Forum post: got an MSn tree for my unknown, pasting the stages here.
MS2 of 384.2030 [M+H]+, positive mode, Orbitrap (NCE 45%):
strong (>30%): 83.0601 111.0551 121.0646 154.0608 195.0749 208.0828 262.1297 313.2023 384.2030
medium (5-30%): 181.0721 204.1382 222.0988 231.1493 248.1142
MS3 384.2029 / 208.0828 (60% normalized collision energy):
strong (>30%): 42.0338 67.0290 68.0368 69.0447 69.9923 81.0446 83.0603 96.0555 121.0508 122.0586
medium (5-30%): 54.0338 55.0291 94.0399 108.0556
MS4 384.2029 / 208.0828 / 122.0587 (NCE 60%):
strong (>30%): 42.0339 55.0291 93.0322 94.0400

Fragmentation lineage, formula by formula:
C20H26N5O3+, minus C12H16O gives C8H10N5O2+, minus C3H4NO2 gives C5H6N4+
Question: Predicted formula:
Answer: C20H25N5O3
Question: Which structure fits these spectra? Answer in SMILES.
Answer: COc1ccccc1CC1CCN(c2nc3c(c(=O)[nH]c(=O)n3C)n2C)CC1
